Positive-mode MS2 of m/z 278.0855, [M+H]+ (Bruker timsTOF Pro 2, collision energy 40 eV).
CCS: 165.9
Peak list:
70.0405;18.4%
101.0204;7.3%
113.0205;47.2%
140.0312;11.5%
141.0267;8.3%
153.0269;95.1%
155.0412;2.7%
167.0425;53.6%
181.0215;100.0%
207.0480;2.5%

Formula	C12H9F2N5O
Groups	benzene ring, aryl fluoride
Smiles	Fc1ccc(-c2noc(CCn3cncn3)n2)cc1F
Name	3-(3,4-difluorophenyl)-5-[2-(1H-1,2,4-triazol-1-yl)ethyl]-1,2,4-oxadiazole
